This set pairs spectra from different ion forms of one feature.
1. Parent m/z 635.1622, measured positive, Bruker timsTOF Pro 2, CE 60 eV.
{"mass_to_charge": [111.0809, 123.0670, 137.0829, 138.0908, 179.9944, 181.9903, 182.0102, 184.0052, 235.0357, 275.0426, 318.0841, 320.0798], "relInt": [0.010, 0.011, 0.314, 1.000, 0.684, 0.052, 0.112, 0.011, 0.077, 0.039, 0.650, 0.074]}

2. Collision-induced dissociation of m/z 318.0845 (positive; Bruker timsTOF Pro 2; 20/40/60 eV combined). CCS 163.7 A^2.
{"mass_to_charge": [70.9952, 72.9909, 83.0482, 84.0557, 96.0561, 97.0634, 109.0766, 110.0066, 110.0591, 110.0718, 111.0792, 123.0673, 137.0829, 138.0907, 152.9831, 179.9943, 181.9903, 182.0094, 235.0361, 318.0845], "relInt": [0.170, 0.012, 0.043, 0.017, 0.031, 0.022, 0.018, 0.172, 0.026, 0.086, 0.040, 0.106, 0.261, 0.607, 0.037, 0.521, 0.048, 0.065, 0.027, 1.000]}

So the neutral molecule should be 317.0775 from 635.1622 as [2M+H]+; 317.0772 from 318.0845 as [M+H]+.
1. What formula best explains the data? C14H15N5S2
2. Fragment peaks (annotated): from the [M+H]+ precursor, 179.9943 C8H6NS2+; 138.0907 C6H10N4+; 137.0829 C6H9N4+; 123.0673 C5H7N4+; 110.0066 C5H4NS+
3. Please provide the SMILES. Cc1nnc2n1CCN(Cc1csc(-c3ccsc3)n1)C2
